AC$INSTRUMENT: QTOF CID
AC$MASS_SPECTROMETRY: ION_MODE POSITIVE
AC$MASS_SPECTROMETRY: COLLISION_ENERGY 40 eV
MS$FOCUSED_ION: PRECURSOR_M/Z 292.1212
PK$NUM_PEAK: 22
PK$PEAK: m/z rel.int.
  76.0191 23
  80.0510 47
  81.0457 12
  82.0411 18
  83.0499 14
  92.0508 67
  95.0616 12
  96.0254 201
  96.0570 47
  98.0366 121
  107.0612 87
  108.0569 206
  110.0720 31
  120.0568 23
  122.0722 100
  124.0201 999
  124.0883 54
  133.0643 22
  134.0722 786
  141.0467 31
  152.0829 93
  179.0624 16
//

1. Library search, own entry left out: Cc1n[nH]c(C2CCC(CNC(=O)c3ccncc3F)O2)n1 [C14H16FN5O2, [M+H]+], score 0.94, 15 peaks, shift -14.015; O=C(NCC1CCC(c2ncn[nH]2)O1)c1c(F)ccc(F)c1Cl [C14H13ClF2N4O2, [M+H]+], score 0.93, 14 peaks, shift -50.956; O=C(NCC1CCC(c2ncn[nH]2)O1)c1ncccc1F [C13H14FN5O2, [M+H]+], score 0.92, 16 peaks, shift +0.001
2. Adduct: [M+H]+
3. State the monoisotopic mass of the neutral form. 291.1132
4. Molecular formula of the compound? C13H14FN5O2
5. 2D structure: C1(CNC(=O)c2ccncc2F)CCC(c2ncn[nH]2)O1
